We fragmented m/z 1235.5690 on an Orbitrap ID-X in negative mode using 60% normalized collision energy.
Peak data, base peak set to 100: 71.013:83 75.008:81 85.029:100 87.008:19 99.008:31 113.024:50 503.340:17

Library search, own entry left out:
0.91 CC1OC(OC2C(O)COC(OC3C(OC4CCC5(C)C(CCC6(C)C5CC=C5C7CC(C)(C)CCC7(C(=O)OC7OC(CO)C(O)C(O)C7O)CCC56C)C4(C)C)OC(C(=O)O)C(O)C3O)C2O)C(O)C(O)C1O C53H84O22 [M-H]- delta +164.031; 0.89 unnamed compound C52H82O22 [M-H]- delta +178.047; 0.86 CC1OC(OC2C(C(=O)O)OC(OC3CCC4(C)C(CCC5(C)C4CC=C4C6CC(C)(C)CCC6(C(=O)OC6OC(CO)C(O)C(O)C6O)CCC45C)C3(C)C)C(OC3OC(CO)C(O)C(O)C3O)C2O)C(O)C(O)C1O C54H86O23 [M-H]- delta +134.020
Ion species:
[M-H]-
State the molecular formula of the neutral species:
C58H92O28
Precursor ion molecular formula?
C58H91O28-
Determine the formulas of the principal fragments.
85.029 C4H5O2-, 75.008 C2H3O3-, 71.013 C3H3O2-
m/z 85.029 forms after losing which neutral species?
C54H86O26
Unsaturation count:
13
Class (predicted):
Lipids and lipid-like molecules > Prenol lipids > Terpene glycosides
Biosynthetic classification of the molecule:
Terpenoids; Triterpenoids; Oleanane triterpenoids
Q: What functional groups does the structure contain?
carboxylic acid, ester, alcohol, glycoside
Annotation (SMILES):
CC1OC(OC2C(O)COC(OC3C(C)OC(OC4C(OC(=O)C56CCC(C)(C)CC5C5=CCC7C8(C)CC(O)C(OC9OC(C(=O)O)C(O)C(O)C9O)C(C)(CO)C8C(O)CC7(C)C5(C)CC6)OCC(O)C4O)C(O)C3O)C2O)C(O)C(O)C1O
What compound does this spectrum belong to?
Butyroside C
